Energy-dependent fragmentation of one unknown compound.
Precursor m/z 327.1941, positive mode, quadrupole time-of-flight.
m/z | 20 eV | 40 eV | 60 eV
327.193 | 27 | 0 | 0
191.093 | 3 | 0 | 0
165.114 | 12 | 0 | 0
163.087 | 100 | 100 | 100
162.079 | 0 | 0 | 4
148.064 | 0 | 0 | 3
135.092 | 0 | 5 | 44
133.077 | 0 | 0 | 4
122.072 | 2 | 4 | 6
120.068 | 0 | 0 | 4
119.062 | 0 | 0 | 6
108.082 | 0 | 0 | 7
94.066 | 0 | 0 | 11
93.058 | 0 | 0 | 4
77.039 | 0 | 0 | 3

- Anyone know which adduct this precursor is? [M+H]+
- MolecularFormula: C17H22N6O
- Tentative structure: Cc1cc(C)c(NC(=O)N2CCN(c3ncccn3)CC2)c(C)n1
